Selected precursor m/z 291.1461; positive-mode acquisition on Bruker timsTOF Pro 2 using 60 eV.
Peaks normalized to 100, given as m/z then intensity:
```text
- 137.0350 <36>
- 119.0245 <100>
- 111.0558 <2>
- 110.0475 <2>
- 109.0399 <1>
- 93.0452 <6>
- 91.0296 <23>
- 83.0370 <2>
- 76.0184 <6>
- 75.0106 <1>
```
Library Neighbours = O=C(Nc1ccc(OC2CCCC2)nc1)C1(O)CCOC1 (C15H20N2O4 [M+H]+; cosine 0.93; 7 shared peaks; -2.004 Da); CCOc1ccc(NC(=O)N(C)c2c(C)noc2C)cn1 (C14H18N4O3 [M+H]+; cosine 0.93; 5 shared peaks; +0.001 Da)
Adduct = [M+H]+
Neutral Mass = 290.1379
Formula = C14H18N4O3
Fragments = 137.0350 C6H5N2O2+, 119.0245 C6H3N2O+, 93.0452 C5H5N2+, 91.0296 C5H3N2+, 76.0184 C5H2N+
Smiles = CCOc1ccc(NC(=O)Nc2c(C)noc2CC)cn1
